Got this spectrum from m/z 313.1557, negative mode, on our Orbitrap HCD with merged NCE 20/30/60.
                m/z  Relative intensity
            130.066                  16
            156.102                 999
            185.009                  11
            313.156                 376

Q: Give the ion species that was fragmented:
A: [M-H]-
Q: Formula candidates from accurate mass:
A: C18H22N2O3 (-0.2 ppm), C9H24FN6O3P (-0.6 ppm), C13H23ClN6O (+2.5 ppm), C11H19FN8O2 (+4.7 ppm); 17 CHNOPSFCl formulas within 5 ppm
Q: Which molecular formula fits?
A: C18H22N2O3
Q: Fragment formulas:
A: 156.102 C8H14NO2-
Q: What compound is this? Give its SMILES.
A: Cc1[nH]c2ccccc2c1C(=O)N1CCCC(CCC(=O)O)C1
